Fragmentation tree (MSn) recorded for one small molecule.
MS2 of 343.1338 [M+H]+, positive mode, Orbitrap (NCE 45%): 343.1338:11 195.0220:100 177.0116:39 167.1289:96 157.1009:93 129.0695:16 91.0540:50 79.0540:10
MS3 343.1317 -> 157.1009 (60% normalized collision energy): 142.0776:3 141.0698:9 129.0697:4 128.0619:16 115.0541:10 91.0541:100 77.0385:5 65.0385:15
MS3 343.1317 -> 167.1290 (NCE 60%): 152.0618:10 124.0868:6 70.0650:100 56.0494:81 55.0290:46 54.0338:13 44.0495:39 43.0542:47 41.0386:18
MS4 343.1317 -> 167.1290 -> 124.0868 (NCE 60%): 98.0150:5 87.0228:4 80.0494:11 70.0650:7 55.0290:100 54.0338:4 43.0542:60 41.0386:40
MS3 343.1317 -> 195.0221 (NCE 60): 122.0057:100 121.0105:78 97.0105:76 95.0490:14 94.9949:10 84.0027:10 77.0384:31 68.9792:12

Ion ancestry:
C16H19N6OS+ -(C8H4N2OS)-> C8H15N4+ -(C2H5N)-> C6H10N3+
Top-ranked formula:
C16H18N6OS
Any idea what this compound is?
5-[3-(PROPAN-2-YL)-5H,6H,7H,8H-[1,2,4]TRIAZOLO[4,3-A]PYRAZINE-7-CARBONYL]-3-(THIOPHEN-2-YL)-1H-PYRAZOLE
Molecular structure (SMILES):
CC(C)c1nnc2n1CCN(C(=O)c1cc(-c3cccs3)[nH]n1)C2
